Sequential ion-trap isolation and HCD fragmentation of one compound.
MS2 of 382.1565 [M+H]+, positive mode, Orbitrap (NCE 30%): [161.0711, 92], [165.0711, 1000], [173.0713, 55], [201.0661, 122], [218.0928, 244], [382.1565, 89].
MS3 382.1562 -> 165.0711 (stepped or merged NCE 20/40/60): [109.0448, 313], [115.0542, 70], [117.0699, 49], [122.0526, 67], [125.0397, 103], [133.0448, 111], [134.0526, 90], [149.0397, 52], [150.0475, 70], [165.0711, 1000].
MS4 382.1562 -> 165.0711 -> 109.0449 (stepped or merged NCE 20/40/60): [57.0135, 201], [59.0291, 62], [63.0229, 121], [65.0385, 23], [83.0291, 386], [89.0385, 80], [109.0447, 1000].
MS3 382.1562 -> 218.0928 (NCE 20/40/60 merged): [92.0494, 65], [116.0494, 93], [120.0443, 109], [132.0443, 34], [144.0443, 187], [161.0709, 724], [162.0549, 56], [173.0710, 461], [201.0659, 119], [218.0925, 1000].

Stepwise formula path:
C21H21FN3O3+ -(C11H11N3O2)-> C10H10FO+ -(C3H4O)-> C7H6F+
C21H21FN3O3+ -(C10H9FO)-> C11H12N3O2+
1. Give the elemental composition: C21H20FN3O3
2. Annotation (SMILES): c1(=O)c2ccccc2nc(C)n1CC(=O)NC1CCc2cc(F)c(OC)cc21
